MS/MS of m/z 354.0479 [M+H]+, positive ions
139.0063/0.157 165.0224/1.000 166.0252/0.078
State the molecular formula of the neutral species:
C15H13ClFN3O2S
List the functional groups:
sulfonamide, benzene ring, pyridine, imidazole, aryl fluoride, aryl chloride
Predicted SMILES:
CN(Cc1cn2cc(Cl)ccc2n1)S(=O)(=O)c1ccc(F)cc1
Instrument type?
Bruker timsTOF Pro 2
Collision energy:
40 eV
CCS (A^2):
177.9
